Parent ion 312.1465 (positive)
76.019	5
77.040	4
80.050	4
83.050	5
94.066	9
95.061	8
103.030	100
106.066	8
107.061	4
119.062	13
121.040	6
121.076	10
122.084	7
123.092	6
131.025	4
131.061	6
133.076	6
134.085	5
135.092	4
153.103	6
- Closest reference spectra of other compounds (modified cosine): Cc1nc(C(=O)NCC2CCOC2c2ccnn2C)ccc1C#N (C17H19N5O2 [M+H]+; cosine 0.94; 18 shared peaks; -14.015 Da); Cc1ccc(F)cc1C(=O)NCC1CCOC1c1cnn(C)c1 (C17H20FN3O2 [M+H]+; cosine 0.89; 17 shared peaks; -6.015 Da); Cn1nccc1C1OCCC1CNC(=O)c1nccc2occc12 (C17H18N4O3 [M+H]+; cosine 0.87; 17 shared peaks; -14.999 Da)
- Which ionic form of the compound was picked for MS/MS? [M+H]+
- neutral_monoisotopic_mass: 311.1382
- State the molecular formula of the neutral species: C16H17N5O2
- Loss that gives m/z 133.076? C8H9N3O2
- Compound: 5-cyano-N-{[(2R,3S)-2-(1-methyl-1H-pyrazol-5-yl)oxolan-3-yl]methyl}pyridine-2-carboxamide
- Predicted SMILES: Cn1nccc1C1OCCC1CNC(=O)c1ccc(C#N)cn1
- Instrument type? Bruker timsTOF Pro 2
- Collision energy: 60 eV
- Collision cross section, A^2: 177.9
